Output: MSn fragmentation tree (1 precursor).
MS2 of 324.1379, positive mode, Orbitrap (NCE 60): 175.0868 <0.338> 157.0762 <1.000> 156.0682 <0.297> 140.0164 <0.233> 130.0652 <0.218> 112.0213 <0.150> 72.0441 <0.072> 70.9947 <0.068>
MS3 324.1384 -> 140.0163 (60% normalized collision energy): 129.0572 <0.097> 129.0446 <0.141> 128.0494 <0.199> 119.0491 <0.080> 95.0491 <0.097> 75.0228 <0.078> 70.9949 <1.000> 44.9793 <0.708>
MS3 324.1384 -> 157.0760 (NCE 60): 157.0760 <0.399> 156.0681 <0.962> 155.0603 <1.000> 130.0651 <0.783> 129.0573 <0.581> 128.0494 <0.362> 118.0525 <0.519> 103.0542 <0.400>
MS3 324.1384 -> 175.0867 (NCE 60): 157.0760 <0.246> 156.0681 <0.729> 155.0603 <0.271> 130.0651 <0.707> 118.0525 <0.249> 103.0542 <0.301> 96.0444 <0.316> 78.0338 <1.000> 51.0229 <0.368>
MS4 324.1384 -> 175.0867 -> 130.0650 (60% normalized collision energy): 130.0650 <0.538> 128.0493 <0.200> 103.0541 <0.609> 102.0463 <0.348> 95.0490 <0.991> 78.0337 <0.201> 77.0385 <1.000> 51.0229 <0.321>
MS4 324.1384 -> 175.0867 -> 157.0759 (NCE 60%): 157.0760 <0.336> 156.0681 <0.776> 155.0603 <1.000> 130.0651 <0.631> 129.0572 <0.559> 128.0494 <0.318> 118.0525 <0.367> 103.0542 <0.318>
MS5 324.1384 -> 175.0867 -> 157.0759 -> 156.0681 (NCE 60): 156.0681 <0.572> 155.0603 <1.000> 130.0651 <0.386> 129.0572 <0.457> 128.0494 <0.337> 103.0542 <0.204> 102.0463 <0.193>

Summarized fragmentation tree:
C15H22N3O3S+ -(C9H16N2O2)-> C6H6NOS+
C15H22N3O3S+ -(C5H13NO3S)-> C10H9N2+
C15H22N3O3S+ -(C5H11NO2S)-> C10H11N2O+ -(CH3NO)-> C9H8N+
C15H22N3O3S+ -(C5H11NO2S)-> C10H11N2O+ -(H2O)-> C10H9N2+ -(H)-> C10H8N2+
1. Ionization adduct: [M+H]+
2. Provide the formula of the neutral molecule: C15H21N3O3S
3. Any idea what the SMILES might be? CS(=O)(=O)C1CCN(C(=O)c2cccnc2N2CCCC2)C1
